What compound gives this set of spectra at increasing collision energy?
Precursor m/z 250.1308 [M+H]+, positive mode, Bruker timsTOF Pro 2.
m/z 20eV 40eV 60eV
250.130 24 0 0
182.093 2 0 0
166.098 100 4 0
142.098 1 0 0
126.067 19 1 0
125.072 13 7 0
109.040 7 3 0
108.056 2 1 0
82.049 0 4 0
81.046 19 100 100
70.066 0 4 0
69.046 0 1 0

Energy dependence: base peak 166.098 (C8H12N3O+) at low CE -> 81.046 (C4H5N2+) at high CE.
Identify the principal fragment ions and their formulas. 166.098 C8H12N3O+, 126.067 C5H8N3O+, 125.072 C6H9N2O+, 81.046 C4H5N2+. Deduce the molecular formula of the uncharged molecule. C11H15N5O2. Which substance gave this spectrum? N-[2-(3-methyl-1,2,4-oxadiazol-5-yl)propan-2-yl]-2-(1H-pyrazol-1-yl)acetamide. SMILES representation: Cc1noc(C(C)(C)NC(=O)Cn2cccn2)n1.
